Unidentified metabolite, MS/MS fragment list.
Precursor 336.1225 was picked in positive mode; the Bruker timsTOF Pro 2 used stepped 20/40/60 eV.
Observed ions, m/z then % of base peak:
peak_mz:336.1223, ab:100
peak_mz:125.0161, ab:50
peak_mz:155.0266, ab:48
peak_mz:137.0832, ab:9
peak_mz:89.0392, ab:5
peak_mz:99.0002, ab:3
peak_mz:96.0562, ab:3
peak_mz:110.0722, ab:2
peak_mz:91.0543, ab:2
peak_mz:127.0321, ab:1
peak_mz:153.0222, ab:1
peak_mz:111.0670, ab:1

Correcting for [M+H]+, the parent compound comes out at 336.1225 - 1.0073 = 335.1152 Da.
Of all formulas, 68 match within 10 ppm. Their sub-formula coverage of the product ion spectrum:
C12H21N3O6S +0.3 ppm, 100%
C10H15F2N7O4 -0.4 ppm, 100%
C15H18ClN5O2 +1.0 ppm, 100%
C14H18N5O3P +1.5 ppm, 100%
C10H19Cl2N9 +3.5 ppm, 100%
The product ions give C15H18ClN5O2 and C10H19Cl2N9 the same support; formula: C15H18ClN5O2 (+1.0 ppm, RDBE 9).
Proposed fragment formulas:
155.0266 C8H8ClO+, loss of C7H11N5O
125.0161 C7H6Cl+, loss of C8H13N5O2; chlorobenzyl
99.0002 C5H4Cl+, loss of C10H15N5O2
89.0392 C7H5+, loss of C8H14ClN5O2
Cleaved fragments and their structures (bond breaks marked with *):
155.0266 *Cc1ccc(Cl)cc1OC
125.0161 *Cc1ccc(Cl)cc1*
With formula C15H18ClN5O2, the structure that explains the spectrum is COc1cc(Cl)ccc1CNC(=O)C1Cn2c(C)nnc2CN1.
